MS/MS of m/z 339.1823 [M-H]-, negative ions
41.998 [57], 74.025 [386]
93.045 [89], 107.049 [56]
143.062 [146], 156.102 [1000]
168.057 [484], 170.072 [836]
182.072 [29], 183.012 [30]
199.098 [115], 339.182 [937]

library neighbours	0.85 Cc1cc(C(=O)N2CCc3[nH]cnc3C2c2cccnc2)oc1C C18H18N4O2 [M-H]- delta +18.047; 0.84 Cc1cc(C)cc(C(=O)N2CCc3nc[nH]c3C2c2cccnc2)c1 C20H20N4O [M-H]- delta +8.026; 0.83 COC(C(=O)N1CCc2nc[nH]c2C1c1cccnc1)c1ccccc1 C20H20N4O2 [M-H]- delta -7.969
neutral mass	340.1899
candidate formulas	C19H24N4O2 (-1.0 ppm), C14H24F4N4O (+2.8 ppm), C12H24N10S (-3.0 ppm), C12H21FN10O (+3.5 ppm), C16H25FN4O3 (-4.4 ppm); 19 CHNOPSFCl formulas within 5 ppm
formula	C19H24N4O2
rdbe	10
smiles	O=C(COC1CCCCC1)N1CCc2[nH]cnc2C1c1cccnc1
instrument	Orbitrap ID-X
collision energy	merged NCE 20/30/60
